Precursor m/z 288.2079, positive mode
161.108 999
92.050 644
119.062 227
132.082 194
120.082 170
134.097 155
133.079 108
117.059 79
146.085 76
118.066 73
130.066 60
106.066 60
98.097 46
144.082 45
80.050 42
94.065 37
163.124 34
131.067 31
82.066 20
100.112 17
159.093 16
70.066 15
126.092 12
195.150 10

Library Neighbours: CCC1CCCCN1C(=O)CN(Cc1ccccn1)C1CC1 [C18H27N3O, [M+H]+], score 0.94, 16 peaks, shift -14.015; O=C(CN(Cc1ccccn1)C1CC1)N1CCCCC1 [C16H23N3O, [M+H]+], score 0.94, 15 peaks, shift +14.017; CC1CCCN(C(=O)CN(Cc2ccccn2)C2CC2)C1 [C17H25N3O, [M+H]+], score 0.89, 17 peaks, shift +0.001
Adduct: [M+H]+
Formula: C17H25N3O
Fragments: 161.108 C10H13N2+; 132.082 C9H10N+; 120.082 C8H10N+; 119.062 C7H7N2+; 92.050 C6H6N+
Rdbe: 7
Smiles: O=C(CN(Cc1ccccn1)C1CC1)N1CCCCCC1
Instrument: Bruker timsTOF Pro 2
Collision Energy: 40 eV
